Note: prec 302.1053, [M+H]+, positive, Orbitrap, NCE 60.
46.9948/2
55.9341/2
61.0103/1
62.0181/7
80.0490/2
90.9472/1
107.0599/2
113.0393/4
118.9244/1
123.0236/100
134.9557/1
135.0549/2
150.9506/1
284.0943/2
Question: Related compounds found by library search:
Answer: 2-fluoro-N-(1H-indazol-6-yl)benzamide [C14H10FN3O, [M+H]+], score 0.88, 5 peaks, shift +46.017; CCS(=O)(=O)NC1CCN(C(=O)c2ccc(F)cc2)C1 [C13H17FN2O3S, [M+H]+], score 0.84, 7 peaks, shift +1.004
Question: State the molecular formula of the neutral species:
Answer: C14H12FN5O2
Question: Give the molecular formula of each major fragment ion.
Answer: 123.0236 C7H4FO+
Question: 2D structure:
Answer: Cc1nc2nc(NC(=O)c3ccccc3F)[nH]n2c(=O)c1C
